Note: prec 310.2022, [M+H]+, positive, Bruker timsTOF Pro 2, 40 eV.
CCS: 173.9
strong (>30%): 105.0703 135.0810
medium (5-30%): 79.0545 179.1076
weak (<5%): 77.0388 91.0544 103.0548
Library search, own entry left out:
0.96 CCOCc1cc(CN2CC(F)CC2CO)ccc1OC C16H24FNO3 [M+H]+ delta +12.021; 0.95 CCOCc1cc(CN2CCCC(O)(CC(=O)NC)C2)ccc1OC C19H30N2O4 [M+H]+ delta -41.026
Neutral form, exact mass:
309.1940
Candidate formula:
C17H27NO4
What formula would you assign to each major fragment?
179.1076 C11H15O2+; 135.0810 C9H11O+; 105.0703 C8H9+; 103.0548 C8H7+; 79.0545 C6H7+
Which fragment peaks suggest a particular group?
91.0544 = benzyl/tropylium; 77.0388 = phenyl
Please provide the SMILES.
CCOCc1cc(CN2CC(OC)CC2CO)ccc1OC
